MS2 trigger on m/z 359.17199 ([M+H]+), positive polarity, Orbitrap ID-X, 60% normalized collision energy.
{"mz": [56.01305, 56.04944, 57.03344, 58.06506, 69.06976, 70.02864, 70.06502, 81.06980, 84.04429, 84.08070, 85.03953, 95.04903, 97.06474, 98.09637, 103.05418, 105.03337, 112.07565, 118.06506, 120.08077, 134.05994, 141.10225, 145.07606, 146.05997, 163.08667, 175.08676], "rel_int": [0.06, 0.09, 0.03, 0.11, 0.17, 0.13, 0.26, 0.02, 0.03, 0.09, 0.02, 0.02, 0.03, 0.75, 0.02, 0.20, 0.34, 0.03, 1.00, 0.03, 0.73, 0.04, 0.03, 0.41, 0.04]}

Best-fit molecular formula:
C18H22N4O4
In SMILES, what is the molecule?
CCC1(CC)NC(=O)N(CC(=O)Nc2ccc3c(c2)C(=O)NCC3)C1=O
